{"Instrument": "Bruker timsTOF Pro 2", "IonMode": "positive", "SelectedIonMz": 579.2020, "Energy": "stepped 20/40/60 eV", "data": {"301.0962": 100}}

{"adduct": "[2M+Na]+", "formula": "C14H15FN2O3"}
